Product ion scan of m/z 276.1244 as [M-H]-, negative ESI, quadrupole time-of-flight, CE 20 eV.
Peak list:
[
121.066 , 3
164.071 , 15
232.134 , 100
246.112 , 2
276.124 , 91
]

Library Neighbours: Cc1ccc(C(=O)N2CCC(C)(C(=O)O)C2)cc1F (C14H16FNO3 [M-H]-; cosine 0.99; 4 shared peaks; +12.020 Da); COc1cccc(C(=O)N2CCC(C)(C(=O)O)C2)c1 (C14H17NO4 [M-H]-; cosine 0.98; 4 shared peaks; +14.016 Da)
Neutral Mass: 277.1314
Candidate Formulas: C15H19NO4 (+1.0 ppm), C16H15N5 (-3.9 ppm), C16H20FNS (+5.9 ppm); 15 CHNOPSFCl formulas within 10 ppm
Formula: C15H19NO4
Precursor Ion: C15H18NO4-
Smiles: CCOc1cccc(C(=O)N2CCC(C)(C(=O)O)C2)c1
